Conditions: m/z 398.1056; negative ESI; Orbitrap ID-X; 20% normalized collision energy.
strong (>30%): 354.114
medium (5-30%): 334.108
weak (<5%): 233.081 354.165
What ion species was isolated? [M-H]-. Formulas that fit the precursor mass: C22H14FN5O2 (-0.7 ppm), C12H20F2N5O6P (+2.4 ppm), C16H25Cl2F2N3S (+3.6 ppm); 78 CHNOPSFCl formulas within 5 ppm. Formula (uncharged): C22H14FN5O2. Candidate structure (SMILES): O=C(O)c1ccc(-c2cnc3ncc(Cc4ccc5ncccc5c4)n3n2)cc1F.
